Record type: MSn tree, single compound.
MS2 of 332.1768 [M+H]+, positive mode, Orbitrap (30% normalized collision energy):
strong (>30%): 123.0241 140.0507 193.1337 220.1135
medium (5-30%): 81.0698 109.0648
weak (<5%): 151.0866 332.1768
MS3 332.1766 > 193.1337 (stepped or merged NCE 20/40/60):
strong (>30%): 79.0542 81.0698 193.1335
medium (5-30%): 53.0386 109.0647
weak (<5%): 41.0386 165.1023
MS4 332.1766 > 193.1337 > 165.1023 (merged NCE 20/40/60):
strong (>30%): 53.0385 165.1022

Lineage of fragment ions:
C18H23FN3O2+ -(C7H6FNO)-> C11H17N2O+ -(C2H4)-> C9H13N2O+
Formula: C18H22FN3O2
Name: 2-FLUORO-N-{1-[3-(PROPAN-2-YL)-1,2,4-OXADIAZOL-5-YL]CYCLOHEXYL}BENZAMIDE
Smiles: Fc1ccccc1C(=O)NC1(c2nc(C(C)C)no2)CCCCC1
